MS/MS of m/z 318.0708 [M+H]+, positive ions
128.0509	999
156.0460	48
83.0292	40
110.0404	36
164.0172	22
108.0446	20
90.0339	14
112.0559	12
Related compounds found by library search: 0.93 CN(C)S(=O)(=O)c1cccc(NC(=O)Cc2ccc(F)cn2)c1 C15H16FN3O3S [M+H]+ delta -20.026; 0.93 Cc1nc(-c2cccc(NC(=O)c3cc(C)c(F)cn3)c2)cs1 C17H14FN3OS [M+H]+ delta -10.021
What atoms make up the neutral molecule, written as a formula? C15H12FN3O2S
Annotate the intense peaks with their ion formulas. 110.0404 C6H5FN+
Interpret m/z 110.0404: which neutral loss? C9H8N2O2S
Structure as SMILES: c12ccc(OC)cc1nc(NC(=O)c1cc(C)c(F)cn1)s2
Instrument: Orbitrap ID-X
CE: NCE 60%
